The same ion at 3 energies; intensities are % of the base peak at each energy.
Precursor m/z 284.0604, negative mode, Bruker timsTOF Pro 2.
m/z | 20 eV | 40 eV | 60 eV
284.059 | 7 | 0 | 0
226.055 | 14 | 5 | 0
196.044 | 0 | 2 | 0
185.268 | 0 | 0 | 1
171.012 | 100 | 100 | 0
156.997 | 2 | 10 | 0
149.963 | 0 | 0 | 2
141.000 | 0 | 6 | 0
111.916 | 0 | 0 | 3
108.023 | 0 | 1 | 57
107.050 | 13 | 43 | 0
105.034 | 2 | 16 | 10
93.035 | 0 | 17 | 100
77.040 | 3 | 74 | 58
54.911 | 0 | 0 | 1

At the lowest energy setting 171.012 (C7H7O3S-) is the base peak; at the highest, 93.035 (C6H5O-) is.
adduct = [M-H]-
fragments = 226.055 C10H12NO3S-; 171.012 C7H7O3S-; 107.050 C7H7O-; 105.034 C7H5O-; 93.035 C6H5O-; 77.040 C6H5-
formula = C12H15NO5S
smiles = C=CCN(CC(=O)O)S(=O)(=O)c1ccccc1OC
name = 2-[N-(prop-2-en-1-yl)-2-methoxybenzenesulfonamido]acetic acid
